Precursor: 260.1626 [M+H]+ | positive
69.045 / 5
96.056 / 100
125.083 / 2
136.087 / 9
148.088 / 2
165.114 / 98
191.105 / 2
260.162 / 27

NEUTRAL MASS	259.1545
CANDIDATE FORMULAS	C12H17N7 (+3.0 ppm), C11H22ClN5 (-4.1 ppm), C9H21N7S (-10.0 ppm); 9 CHNOPSFCl formulas within 10 ppm
FORMULA	C12H17N7
FRAGMENTS	165.114 C8H13N4+; 136.087 C7H10N3+; 96.056 C4H6N3+
SMILES	Cn1ncc(CN2CCCC2c2ccc(N)nn2)n1
INSTRUMENT	Bruker timsTOF Pro 2
COLLISION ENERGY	stepped 20/40/60 eV
